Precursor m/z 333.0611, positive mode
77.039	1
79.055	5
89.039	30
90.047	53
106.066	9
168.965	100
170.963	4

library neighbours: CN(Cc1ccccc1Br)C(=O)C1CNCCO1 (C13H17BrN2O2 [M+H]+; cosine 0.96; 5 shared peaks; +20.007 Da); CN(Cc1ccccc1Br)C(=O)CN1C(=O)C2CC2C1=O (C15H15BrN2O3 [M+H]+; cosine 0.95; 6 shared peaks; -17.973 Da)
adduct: [M+H]+
neutral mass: 332.0524
formula: C16H17BrN2O
fragments: 168.965 C7H6Br+; 106.066 C7H8N+; 90.047 C7H6+; 89.039 C7H5+; 79.055 C6H7+
rdbe: 9
name: 2-{[(4-bromophenyl)methyl](methyl)amino}-2-phenylacetamide
smiles: CN(Cc1ccc(Br)cc1)C(C(N)=O)c1ccccc1
instrument: Bruker timsTOF Pro 2
collision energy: 60 eV
